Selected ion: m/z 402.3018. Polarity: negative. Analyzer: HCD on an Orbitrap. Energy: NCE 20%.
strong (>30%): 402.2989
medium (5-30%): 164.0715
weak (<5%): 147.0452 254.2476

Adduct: [M-H]-
Neutral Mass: 403.3086
Formula: C25H41NO3
Fragments: 164.0715 C9H10NO2-
Smiles: CC(C)CCCCCCCCCCCCC(=O)NC(Cc1ccccc1)C(=O)O
